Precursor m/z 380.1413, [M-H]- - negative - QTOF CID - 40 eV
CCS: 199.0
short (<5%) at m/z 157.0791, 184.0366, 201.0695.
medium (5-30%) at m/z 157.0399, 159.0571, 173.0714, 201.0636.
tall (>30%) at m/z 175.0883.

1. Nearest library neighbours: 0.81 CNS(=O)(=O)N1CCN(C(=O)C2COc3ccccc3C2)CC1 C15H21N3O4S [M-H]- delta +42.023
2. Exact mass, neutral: 381.1477
3. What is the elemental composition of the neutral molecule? C24H19N3O2
4. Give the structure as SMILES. CC(=O)N1CCc2cc(NC(=O)c3ccccc3-c3ccccc3C#N)ccc21
5. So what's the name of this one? N-(1-acetyl-2,3-dihydro-1H-indol-5-yl)-2'-cyano-[1,1'-biphenyl]-2-carboxamide
